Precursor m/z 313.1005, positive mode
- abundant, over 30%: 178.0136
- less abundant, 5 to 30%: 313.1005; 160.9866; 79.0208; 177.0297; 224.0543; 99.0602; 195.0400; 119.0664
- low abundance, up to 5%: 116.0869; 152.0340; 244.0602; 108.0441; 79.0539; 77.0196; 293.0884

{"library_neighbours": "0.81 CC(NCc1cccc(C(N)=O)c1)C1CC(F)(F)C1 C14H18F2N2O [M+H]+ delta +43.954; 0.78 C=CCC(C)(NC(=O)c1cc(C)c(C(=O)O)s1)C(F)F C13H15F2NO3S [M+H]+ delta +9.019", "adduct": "[M+H]+", "candidate_formulas": "C12H19F2O5P (-1.9 ppm), C25H12 (-2.2 ppm), C11H22Cl2N4S (-3.2 ppm), C14H14F2N2O4 (+3.4 ppm); 28 CHNOPSFCl formulas within 5 ppm", "formula": "C14H14F2N2O4", "fragments": "195.0400 C8H7N2O4+; 178.0136 C8H4NO4+; 177.0297 C8H5N2O3+; 160.9866 C8HO4+; 99.0602 C6H8F+", "smiles": "C=CCC(C)(NC(=O)c1cc2occ(C(=O)O)c2[nH]1)C(F)F", "name": "5-[(1,1-difluoro-2-methylpent-4-en-2-yl)carbamoyl]-4H-furo[3,2-b]pyrrole-3-carboxylic acid", "instrument": "Orbitrap ID-X", "collision_energy": "30% (normalized)"}
